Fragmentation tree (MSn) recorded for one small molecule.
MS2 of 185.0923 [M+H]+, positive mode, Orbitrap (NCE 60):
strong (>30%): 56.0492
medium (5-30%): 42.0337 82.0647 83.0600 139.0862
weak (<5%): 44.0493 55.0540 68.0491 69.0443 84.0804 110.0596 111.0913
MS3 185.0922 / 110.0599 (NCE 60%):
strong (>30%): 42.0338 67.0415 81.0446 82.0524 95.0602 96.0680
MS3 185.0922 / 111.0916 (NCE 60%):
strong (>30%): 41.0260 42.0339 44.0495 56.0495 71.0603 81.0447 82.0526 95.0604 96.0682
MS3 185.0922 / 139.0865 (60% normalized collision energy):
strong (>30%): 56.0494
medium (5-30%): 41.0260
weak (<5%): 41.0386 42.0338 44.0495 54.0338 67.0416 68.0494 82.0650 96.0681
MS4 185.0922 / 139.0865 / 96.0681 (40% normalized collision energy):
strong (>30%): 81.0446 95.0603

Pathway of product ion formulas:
C8H13N2O3+, minus C2H5NO2 gives C6H8NO+
C8H13N2O3+, minus C2H2O3 gives C6H11N2+
C8H13N2O3+, minus CH2O2 gives C7H11N2O+, minus C2H3O gives C5H8N2+
Question: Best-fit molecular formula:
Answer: C8H12N2O3
Question: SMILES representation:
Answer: O=C(O)CN1CCN(C2CC2)C1=O
